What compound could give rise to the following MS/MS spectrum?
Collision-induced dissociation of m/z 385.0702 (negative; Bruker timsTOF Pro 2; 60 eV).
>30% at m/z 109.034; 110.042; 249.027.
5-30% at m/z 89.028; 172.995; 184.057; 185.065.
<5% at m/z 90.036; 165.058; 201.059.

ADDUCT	[M-H]-
FORMULA	C16H19FN2O4S2
SMILES	CCN(CC)S(=O)(=O)c1ccc(S(=O)(=O)Nc2cccc(F)c2)cc1
